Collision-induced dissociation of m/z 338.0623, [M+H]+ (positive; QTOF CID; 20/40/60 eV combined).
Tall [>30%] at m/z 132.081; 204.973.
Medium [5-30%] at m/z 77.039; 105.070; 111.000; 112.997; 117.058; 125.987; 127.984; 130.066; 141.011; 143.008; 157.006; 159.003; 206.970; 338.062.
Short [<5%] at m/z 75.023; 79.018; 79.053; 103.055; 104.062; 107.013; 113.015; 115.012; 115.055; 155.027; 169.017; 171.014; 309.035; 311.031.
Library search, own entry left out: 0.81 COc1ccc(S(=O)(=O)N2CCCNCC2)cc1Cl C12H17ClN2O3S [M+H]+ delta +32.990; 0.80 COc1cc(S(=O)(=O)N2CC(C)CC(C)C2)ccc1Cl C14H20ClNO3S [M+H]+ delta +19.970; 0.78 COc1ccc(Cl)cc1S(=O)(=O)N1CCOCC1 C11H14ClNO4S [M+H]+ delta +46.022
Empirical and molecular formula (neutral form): C16H16ClNO3S
Assign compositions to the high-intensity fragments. 204.973 C7H6ClO3S+; 141.011 C7H6ClO+; 132.081 C9H10N+; 130.066 C9H8N+; 125.987 C6H3ClO+; 111.000 C6H4Cl+; 105.070 C8H9+; 77.039 C6H5+
Name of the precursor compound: 2-(4-chloro-3-methoxybenzenesulfonyl)-1,2,3,4-tetrahydroisoquinoline
Can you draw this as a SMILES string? COc1cc(S(=O)(=O)N2CCc3ccccc3C2)ccc1Cl
